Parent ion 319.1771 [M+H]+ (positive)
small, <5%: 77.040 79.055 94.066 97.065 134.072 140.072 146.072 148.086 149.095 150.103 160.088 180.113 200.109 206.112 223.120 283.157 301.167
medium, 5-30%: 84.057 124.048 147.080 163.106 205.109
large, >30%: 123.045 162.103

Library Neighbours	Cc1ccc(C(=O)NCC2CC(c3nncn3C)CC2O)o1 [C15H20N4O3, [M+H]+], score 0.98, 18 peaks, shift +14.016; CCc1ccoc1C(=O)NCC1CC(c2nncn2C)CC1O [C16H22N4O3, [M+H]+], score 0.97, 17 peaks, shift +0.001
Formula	C16H22N4O3
Precursor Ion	C16H23N4O3+
Fragments	205.109 C10H13N4O+; 162.103 C9H12N3+; 146.072 C8H8N3+; 123.045 C7H7O2+; 84.057 C3H6N3+; 79.055 C6H7+
Smiles	CCc1ccc(C(=O)NCC2CC(c3nncn3C)CC2O)o1
Instrument	Bruker timsTOF Pro 2
Collision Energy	40 eV
Ccs	178.2
